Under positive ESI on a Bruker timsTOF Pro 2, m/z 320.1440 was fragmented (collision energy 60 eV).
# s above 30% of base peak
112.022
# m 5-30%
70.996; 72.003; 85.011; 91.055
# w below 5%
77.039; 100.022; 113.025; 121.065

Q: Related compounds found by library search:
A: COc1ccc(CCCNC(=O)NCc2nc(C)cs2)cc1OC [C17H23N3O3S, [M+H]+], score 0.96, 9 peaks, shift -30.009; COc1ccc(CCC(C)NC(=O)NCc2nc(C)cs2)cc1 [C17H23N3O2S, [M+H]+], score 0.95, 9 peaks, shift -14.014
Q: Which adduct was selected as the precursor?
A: [M+H]+
Q: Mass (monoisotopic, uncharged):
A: 319.1354
Q: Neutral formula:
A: C16H21N3O2S
Q: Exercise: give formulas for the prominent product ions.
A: 121.065 C8H9O+, 112.022 C5H6NS+, 91.055 C7H7+
Q: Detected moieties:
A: urea, benzene ring, thiazole
Q: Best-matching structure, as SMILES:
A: Cc1ccc(OCC(C)NC(=O)NCc2nc(C)cs2)cc1
Q: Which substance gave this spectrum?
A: 3-[(4-methyl-1,3-thiazol-2-yl)methyl]-1-[1-(4-methylphenoxy)propan-2-yl]urea
